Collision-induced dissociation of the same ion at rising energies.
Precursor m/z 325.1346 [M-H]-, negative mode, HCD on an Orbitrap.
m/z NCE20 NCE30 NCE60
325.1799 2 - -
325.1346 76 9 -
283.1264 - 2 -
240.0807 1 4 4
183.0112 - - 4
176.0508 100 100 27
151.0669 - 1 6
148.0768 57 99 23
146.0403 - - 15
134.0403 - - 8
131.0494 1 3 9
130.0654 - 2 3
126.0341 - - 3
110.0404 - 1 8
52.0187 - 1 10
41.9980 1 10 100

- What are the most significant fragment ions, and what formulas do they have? 148.0768 C9H10NO-; 146.0403 C9H5FN-; 52.0187 C3H2N-; 41.9980 CNO-
- What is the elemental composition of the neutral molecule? C19H19FN2O2
- Resolved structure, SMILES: O=C(CCc1ccccc1)NC1CC(=O)N(c2ccc(F)cc2)C1
